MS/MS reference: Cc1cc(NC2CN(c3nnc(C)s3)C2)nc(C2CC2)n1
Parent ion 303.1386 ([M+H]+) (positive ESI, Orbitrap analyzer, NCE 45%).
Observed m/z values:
s [> 30 %]: m/z 154.0431 [C6H8N3S+] 176.1182 [C10H14N3+] 188.1182 [C11H14N3+]
m [5–30 %]: m/z 86.0055 95.0600 [C5H7N2+] 97.0392 113.0165 [C4H5N2S+] 121.0756 [C7H9N2+] 128.0271 [C4H6N3S+] 133.0757 [C8H9N2+] 150.0661 150.1024 [C8H12N3+] 154.0773 160.0866 [C9H10N3+] 176.0820 303.1361
